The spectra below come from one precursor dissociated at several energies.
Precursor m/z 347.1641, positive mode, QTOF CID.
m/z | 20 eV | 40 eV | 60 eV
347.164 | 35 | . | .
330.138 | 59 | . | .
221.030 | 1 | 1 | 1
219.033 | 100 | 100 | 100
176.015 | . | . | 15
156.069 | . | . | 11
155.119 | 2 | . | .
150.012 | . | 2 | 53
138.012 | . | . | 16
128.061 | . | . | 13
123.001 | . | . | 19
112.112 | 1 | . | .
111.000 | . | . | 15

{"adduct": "[M+H]+", "formula": "C18H23ClN4O", "smiles": "Cc1nn(-c2ccc(Cl)cc2)cc1C(=O)N1CCCC(C(C)N)C1"}
